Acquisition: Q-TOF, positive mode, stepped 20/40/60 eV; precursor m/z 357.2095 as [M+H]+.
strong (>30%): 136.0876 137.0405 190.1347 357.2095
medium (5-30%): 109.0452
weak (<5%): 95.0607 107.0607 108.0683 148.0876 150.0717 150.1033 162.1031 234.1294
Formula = C20H25FN4O
Smiles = Cc1cc(N2CCC(N(C)C(=O)c3ccc(F)c(C)c3)CC2)nc(C)n1
